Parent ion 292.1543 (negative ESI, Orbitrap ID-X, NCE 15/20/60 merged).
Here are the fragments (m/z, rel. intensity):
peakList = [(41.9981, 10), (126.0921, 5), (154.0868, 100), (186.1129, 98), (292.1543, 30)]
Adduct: [M-H]-
Formula: C16H23NO4
Fragments: 186.1129 C9H16NO3-; 154.0868 C8H12NO2-; 126.0921 C7H12NO-; 41.9981 CNO-
Smiles: c1(O)ccc(CC(NC(=O)CCCCC)C(=O)OC)cc1
Name: Defensamide
